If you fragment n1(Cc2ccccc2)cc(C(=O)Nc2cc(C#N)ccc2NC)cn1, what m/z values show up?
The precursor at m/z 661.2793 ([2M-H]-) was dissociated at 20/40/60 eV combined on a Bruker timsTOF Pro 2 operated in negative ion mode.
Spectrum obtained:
above 30% of base peak: 330.1366 [C19H16N5O-] | 5-30%: 172.0520 [C9H6N3O-],193.0528 [C11H5N4-],285.1157 [C18H13N4-],312.1263 [C19H14N5-] | below 5%: 157.0768 [C10H9N2-],194.0590
